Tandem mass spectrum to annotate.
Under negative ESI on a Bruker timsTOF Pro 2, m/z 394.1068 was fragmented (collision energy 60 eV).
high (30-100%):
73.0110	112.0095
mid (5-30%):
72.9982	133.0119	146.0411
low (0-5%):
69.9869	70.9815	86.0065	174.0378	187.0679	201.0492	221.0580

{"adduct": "[M-H]-", "fragments": "201.0492 C11H9N2S-; 112.0095 C4H4N2S-; 73.0110 C3H5S-; 72.9982 C2H3NS-; 69.9869 C3H2S-", "formula": "C18H22FN3O2S2", "smiles": "Cc1nc(NC(=O)N2CCS(=O)CC(C)C2)sc1Cc1ccccc1F"}
